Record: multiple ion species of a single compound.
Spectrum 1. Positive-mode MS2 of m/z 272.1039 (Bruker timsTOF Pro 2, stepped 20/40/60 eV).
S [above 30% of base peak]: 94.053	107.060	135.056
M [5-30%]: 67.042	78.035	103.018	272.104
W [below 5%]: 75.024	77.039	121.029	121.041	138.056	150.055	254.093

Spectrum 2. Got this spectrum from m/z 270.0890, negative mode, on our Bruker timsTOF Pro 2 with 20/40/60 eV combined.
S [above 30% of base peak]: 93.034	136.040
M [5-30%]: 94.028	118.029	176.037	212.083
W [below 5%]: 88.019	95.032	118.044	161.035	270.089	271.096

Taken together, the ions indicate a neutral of 271.0966 from 272.1039 as [M+H]+, 271.0963 from 270.0890 as [M-H]-.
FORMULA	C14H13N3O3
FRAGMENTS	from the [M+H]+ precursor, 135.056 C7H7N2O+; 107.060 C6H7N2+; 103.018 C7H3O+; 94.053 C5H6N2+; 78.035 C5H4N+
SMILES	N(C(=O)COc1ccc(C(N)=O)cc1)c1ccccn1
